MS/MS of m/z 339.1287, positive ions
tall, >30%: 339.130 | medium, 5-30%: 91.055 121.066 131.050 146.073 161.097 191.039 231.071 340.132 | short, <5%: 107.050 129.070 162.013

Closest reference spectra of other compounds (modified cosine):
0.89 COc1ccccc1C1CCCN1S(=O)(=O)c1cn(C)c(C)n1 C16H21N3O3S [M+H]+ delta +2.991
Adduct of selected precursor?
[M+H]+
Elemental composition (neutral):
C18H18N4OS
Are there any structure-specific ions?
91.055 = benzyl/tropylium
Name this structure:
2-{5-[2-(2-methoxyphenyl)pyrrolidin-1-yl]-1,3,4-thiadiazol-2-yl}pyridine
Any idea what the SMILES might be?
COc1ccccc1C1CCCN1c1nnc(-c2ccccn2)s1
Instrument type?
Bruker timsTOF Pro 2
Energy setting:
20/40/60 eV combined
CCS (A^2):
177.0
